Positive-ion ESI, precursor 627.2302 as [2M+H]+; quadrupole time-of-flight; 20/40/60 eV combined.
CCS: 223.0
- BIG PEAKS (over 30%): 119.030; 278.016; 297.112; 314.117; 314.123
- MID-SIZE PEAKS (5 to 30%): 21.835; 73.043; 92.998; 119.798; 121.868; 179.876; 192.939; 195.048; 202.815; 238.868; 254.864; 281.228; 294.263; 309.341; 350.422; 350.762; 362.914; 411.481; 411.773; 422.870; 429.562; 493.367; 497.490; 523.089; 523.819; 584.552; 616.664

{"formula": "C15H17F2NO4", "smiles": "CC1(C(=O)NCCc2ccc(C(=O)O)cc2OC)CC1(F)F"}
